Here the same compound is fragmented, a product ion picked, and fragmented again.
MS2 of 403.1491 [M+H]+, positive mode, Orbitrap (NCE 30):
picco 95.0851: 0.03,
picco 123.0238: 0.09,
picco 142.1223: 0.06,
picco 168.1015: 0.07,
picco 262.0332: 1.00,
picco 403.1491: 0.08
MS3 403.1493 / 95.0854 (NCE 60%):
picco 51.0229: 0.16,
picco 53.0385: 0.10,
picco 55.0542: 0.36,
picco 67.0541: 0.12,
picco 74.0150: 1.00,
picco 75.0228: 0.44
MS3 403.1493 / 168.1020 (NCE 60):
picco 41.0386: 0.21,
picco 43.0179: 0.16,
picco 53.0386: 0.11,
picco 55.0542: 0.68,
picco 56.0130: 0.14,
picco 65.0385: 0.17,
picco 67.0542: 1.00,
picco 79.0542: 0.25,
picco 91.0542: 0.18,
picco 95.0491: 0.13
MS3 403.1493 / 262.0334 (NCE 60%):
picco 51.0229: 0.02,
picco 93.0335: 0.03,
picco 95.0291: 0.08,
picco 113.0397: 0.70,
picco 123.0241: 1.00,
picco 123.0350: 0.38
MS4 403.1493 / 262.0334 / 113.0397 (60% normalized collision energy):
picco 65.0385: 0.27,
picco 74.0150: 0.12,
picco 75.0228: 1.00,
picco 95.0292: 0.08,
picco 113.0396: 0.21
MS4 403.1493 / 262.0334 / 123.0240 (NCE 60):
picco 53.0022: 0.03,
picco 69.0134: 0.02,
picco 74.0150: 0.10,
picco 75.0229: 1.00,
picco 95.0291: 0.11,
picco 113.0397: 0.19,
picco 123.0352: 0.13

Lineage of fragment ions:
C21H24FN2O3S+, minus C14H13FN2O3S gives C7H11+
C21H24FN2O3S+, minus C12H10FNOS gives C9H14NO2+
C21H24FN2O3S+, minus C8H15NO gives C13H9FNO2S+, minus C6H5NOS gives C7H4FO+
1. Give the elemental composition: C21H23FN2O3S
2. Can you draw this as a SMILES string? Cc1cc(NC(=O)c2cccc(F)c2)sc1C(=O)N1CC(C2CCOCC2)C1
3. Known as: 3-fluoro-N-{4-methyl-5-[3-(oxan-4-yl)azetidine-1-carbonyl]thiophen-2-yl}benzamide
